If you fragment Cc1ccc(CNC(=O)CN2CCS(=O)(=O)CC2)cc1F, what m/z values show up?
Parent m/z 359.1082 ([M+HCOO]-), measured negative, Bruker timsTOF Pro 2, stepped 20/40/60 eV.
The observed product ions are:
78.9856 24 CH3O2S-
109.0460 57 C7H6F-
195.0939 463 C10H12FN2O-
207.0942 31 C11H12FN2O-
221.1096 180 C12H14FN2O-
249.1412 176 C14H18FN2O-
313.1028 999 C14H18FN2O3S-
